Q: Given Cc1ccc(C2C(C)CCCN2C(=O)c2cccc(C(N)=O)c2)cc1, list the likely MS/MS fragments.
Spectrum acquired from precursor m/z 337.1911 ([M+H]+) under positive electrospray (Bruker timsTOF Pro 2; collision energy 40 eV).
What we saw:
# large (>30%)
148.0403 [C8H6NO2+]
# medium (5-30%)
92.0501 [C6H6N+], 103.0185 [C7H3O+], 105.0705 [C8H9+], 120.0451 [C7H6NO+], 131.0862 [C10H11+]
# small (<5%)
119.0863 [C9H11+]
